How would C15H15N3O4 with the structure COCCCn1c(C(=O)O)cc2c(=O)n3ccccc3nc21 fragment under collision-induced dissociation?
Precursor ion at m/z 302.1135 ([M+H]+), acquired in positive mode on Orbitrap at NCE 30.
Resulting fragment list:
Product m/z;int;annotation
258.124;100;C14H16N3O2+
226.098;96;C13H12N3O+
252.077;68;C14H10N3O2+
270.088;51;C14H12N3O3+
302.114;49;C15H16N3O4+
71.049;29;C4H7O+
256.108;27;C14H14N3O2+
226.061;26;C12H8N3O2+
242.056;24;C12H8N3O3+
200.082;22;C11H10N3O+
224.082;21;C13H10N3O+
198.066;21;C11H8N3O+
212.046;17;C11H6N3O2+
230.056;15;C11H8N3O3+
198.103;10;C12H12N3+
